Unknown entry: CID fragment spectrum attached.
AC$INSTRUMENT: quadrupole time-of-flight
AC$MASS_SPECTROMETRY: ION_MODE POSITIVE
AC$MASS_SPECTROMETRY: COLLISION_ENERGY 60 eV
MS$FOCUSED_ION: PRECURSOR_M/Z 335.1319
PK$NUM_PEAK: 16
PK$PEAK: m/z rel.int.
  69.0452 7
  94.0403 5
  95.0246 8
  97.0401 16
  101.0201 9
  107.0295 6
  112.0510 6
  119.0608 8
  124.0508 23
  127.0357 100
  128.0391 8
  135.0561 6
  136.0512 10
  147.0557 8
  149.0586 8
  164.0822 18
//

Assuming [M+H]+, subtracting the adduct gives 335.1319 - 1.0073 = 334.1246 Da for the neutral.
formula_candidates=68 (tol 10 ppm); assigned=C16H16F2N4O2; error=+1.5 ppm; rdbe=10
MS2 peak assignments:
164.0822 C8H10N3O+, loss of C8H7F2NO
147.0557 C8H7N2O+, loss of C8H10F2N2O
127.0357 C7H5F2+, loss of C9H12N4O2
124.0508 C5H6N3O+, loss of C11H11F2NO
107.0295 C7H4F+, loss of C9H13FN4O2
97.0401 C4H5N2O+, loss of C12H12F2N2O
69.0452 C3H5N2+, loss of C13H12F2N2O2
Give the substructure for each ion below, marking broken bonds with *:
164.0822 *C1CCN(c2ncc[nH]c2=O)C1
127.0357 *Cc1cccc(F)c1F
97.0401 *c1ncc[nH]c1=O
So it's N(C(=O)Cc1cccc(F)c1F)C1CCN(c2ncc[nH]c2=O)C1, which fits C16H16F2N4O2.
